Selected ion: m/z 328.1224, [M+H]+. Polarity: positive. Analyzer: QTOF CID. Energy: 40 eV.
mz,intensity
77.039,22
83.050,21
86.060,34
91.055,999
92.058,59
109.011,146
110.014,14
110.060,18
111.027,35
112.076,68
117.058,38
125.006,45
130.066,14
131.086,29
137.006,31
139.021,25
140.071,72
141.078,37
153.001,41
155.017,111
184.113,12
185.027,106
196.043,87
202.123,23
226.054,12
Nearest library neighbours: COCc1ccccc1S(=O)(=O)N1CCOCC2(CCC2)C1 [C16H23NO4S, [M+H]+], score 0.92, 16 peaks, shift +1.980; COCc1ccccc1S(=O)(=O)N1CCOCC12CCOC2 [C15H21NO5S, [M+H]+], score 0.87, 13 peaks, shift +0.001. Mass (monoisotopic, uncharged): 327.1140. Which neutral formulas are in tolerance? C12H22FNO6S (-0.2 ppm), C15H21NO5S (+3.3 ppm), C13H18ClF4N3 (+7.9 ppm), C19H13N5O (+9.5 ppm); 46 CHNOPSFCl formulas within 10 ppm. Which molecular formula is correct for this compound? C15H21NO5S. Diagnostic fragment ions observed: 91.055 = benzyl/tropylium. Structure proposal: COCc1ccccc1S(=O)(=O)N1CCOC2(CCOC2)C1.
